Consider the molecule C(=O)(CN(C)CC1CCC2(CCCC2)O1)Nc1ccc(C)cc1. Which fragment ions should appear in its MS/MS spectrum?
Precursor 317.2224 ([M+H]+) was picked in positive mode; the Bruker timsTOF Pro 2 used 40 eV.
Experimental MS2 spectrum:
'70.0661','8'
'79.0551','17'
'91.0549','9'
'93.0704','24'
'95.0861','21'
'100.0762','12'
'120.0813','28'
'121.1016','18'
'146.0970','7'
'164.1441','22'
'182.1546','100'
'217.1340','13'
